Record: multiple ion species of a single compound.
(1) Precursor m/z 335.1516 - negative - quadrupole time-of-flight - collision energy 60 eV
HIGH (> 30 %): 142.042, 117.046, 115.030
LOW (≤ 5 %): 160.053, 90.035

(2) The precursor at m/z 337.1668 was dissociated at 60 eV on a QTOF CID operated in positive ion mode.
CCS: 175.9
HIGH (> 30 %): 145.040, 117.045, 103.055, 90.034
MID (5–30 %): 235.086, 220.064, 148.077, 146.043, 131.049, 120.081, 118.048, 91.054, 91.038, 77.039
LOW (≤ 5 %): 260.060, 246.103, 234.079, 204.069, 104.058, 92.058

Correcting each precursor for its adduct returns 336.1589 from 335.1516 as [M-H]-; 336.1595 from 337.1668 as [M+H]+.
Deduce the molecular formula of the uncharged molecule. C19H20N4O2. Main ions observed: from the [M+H]+ precursor, 148.077 C9H10NO+, 145.040 C8H5N2O+, 117.045 C7H5N2+, 103.055 C8H7+, 91.054 C7H7+. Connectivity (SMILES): CN(C)C(=O)c1cccc(CCNC(=O)c2cccc3cn[nH]c23)c1. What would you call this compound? N-{2-[3-(dimethylcarbamoyl)phenyl]ethyl}-1H-indazole-7-carboxamide.
